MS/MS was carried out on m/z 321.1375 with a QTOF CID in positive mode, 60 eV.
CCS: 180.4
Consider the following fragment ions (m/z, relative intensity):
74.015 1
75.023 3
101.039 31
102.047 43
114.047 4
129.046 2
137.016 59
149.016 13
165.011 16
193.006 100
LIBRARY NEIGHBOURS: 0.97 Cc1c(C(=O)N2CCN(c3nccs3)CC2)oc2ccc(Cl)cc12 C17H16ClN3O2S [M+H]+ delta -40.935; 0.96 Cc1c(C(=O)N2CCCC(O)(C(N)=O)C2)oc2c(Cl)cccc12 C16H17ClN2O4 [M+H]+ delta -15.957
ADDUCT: [M+H]+
CANDIDATE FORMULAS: C12H24ClF3N2S (+0.4 ppm), C17H21ClN2O2 (+3.3 ppm), C13H19F3N4S (+6.2 ppm); 49 CHNOPSFCl formulas within 10 ppm
FORMULA: C17H21ClN2O2
FRAGMENTS: 193.006 C10H6ClO2+, 165.011 C9H6ClO+, 149.016 C9H6Cl+, 137.016 C8H6Cl+, 114.047 C9H6+, 102.047 C8H6+, 101.039 C8H5+
SMILES: c1(C)c(C(=O)N2CCCC(C(C)N)C2)oc2ccc(Cl)cc12
